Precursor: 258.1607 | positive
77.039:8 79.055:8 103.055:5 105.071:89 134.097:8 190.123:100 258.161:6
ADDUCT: [M+H]+
NEUTRAL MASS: 257.1528
FORMULA: C15H19N3O
FRAGMENTS: 190.123 C12H16NO+, 134.097 C9H12N+, 105.071 C8H9+, 103.055 C8H7+, 79.055 C6H7+, 77.039 C6H5+
DIAGNOSTIC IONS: 77.039 = phenyl
SMILES: Cc1ccc(CC(=O)NCCCn2ccnc2)cc1
INSTRUMENT: Bruker timsTOF Pro 2
COLLISION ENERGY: 20/40/60 eV combined
CCS: 161.3
